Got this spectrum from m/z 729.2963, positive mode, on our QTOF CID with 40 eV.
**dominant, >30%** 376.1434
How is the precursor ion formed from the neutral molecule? [2M+Na]+
Neutral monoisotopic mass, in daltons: 353.1540
Elemental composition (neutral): C20H20FN3O2
What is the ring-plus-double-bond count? 12
